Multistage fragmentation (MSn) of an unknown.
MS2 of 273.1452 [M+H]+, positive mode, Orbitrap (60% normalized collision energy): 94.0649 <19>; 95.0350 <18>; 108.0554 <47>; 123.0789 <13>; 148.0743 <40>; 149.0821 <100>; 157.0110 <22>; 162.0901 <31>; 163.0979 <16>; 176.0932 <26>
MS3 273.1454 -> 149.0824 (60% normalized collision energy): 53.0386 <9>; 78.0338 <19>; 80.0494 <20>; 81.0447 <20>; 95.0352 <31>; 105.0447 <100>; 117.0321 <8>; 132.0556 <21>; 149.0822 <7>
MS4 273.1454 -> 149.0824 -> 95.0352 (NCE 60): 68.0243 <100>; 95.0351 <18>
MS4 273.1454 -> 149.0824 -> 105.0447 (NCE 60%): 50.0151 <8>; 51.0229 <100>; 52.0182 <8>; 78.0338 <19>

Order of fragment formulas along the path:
C13H17N6O+ -(C6H8N2O)-> C7H9N4+ -(C4H6)-> C3H3N4+
C13H17N6O+ -(C6H8N2O)-> C7H9N4+ -(CH4N2)-> C6H5N2+
1. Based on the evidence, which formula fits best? C13H16N6O
2. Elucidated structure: Cc1cc(CN(C)c2c(C)c(C)nc3ncnn23)no1
